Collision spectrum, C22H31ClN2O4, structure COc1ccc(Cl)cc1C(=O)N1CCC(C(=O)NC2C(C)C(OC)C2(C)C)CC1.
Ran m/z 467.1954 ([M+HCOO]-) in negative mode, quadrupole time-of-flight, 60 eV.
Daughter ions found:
# +++ >30%
111.0001 [C6H4Cl-]
# ++ 5-30%
108.0424, 108.0449 [C6H6NO-]
# + <5%
124.0768 [C7H10NO-]
